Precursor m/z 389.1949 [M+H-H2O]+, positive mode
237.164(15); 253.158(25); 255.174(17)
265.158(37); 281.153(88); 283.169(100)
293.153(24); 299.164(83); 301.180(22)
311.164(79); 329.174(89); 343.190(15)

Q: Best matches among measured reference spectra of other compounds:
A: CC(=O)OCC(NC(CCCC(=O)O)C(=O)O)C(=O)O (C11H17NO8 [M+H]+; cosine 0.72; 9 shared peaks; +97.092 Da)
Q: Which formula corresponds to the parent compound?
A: C22H30O7
Q: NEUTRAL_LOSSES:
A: C2H4O2 (acetic acid) to 329.174
Q: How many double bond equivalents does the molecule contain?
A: 8
Q: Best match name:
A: Lasiokaurin
Q: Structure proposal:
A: C=C1C(=O)C23C(O)C1CCC2C12COC3(O)C(O)C1C(C)(C)CCC2OC(C)=O
Q: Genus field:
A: Isodon
Q: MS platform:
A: Orbitrap ID-X
Q: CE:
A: NCE 20%
